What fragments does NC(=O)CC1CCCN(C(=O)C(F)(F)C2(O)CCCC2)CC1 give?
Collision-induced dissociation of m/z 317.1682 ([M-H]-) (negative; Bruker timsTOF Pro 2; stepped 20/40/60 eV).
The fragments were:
MEDIUM: 317.1683 [C15H23F2N2O3-]	94.0114 [C2H2F2NO-]	190.1046 [C9H14F2NO-]	277.1562 [C15H21N2O3-]. LARGE: 233.1106 [C10H15F2N2O2-].
